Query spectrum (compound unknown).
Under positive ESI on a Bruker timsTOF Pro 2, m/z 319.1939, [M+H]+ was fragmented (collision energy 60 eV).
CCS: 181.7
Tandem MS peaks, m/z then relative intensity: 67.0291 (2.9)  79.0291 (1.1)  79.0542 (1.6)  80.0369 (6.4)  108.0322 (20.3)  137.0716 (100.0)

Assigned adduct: [M+H]+. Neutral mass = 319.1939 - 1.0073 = 318.1866 Da.
Accurate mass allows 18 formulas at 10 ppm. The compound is C17H23FN4O (+3.2 ppm, 8 rings plus double bonds).
Breaking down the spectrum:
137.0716 C7H9N2O+, loss of C10H15FN2
108.0322 C5H4N2O+, loss of C12H20FN2
80.0369 C4H4N2+, loss of C13H20FN2O
Structure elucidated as CCCc1cc(C(=O)NCC(c2cccc(F)c2)N(C)C)n[nH]1; its formula is C17H23FN4O.
